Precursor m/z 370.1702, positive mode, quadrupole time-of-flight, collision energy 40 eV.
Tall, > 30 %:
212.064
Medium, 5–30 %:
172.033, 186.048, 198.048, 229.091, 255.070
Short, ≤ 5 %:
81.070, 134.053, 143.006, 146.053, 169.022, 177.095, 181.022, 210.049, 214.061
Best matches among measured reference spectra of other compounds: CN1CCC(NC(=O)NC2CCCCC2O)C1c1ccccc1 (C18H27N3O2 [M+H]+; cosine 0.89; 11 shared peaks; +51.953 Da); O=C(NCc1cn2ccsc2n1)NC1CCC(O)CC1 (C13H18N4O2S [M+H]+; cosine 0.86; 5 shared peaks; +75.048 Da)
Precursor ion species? [M+H]+
Neutral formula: C18H25ClFN3O2
Key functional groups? alcohol, tertiary amine, urea, benzene ring, pyrrolidine, aryl fluoride, aryl chloride
SMILES: CN1CCC(NC(=O)NCC2CCC(O)C2)C1c1ccc(Cl)c(F)c1
Name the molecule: 3-[2-(4-chloro-3-fluorophenyl)-1-methylpyrrolidin-3-yl]-1-[(3-hydroxycyclopentyl)methyl]urea
